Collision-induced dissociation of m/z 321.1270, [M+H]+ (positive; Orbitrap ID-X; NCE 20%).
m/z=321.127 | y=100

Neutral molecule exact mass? 320.1197
Candidate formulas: C14H14F2N6O (0.0 ppm), C14H22F2N2S2 (+1.5 ppm), C13H24ClF3OS (+2.7 ppm), C13H21FN2O4S (-2.8 ppm); 30 CHNOPSFCl formulas within 5 ppm
Formula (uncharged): C14H14F2N6O
Precursor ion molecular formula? C14H15F2N6O+
List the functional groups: alcohol, aniline nitrogen, benzene ring, pyrazole, pyrimidine, aryl fluoride
Predicted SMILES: c1cc(Nc2nc(NCCO)c3cnn(C)c3n2)cc(F)c1F
